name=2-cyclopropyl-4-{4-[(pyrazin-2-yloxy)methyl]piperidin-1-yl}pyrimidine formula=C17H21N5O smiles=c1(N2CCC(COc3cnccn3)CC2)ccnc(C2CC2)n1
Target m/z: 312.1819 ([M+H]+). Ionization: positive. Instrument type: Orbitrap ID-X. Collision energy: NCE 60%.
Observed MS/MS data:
strong (>30%): 148.0869 [C8H10N3+] 216.1498 [C13H18N3+] 162.1027 [C9H12N3+] 188.1184 [C11H14N3+] 119.0604 [C7H7N2+]
medium (5-30%): 174.1028 [C10H12N3+] 202.1341 [C12H16N3+] 69.0698 [C5H9+] 136.0870 [C7H10N3+] 120.0682 [C7H8N2+] 160.0870 [C9H10N3+] 81.0698 [C6H9+] 82.0650 [C5H8N+] 79.0541 [C6H7+] 121.0760 [C7H9N2+] 163.1104 [C9H13N3+]
